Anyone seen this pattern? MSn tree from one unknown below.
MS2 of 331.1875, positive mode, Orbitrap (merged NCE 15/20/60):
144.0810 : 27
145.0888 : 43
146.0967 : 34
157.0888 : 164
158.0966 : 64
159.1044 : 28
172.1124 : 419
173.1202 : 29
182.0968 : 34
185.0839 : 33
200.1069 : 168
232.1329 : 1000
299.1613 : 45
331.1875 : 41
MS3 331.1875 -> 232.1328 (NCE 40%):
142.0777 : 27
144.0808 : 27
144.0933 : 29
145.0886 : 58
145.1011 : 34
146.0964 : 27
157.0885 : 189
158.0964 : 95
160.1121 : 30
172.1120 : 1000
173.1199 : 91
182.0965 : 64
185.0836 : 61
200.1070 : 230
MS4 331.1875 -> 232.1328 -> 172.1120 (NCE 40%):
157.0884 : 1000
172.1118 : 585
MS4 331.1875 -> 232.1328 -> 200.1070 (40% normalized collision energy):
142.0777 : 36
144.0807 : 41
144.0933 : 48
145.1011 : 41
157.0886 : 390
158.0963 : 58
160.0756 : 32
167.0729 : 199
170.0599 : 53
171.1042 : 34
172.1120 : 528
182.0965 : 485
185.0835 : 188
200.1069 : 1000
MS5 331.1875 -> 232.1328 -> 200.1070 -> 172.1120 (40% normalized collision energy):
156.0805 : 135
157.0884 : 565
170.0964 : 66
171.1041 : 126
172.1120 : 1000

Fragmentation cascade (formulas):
C16H23N6O2+ -(C2H5N5)-> C14H18NO2+ -(C2H4O2)-> C12H14N+
C16H23N6O2+ -(C2H5N5)-> C14H18NO2+ -(CH4O)-> C13H14NO+ -(CO)-> C12H14N+
- Ionization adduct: [M+H]+
- MolecularFormula: C16H22N6O2
- Any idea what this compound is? methyl 7,9-dimethyl-5-((2-methyl-2H-tetrazol-5-yl)amino)-2,3,4,5-tetrahydro-1H-benzo[b]azepine-1-carboxylate
- Putative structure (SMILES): COC(=O)N1CCCC(Nc2nnn(C)n2)c2cc(C)cc(C)c21
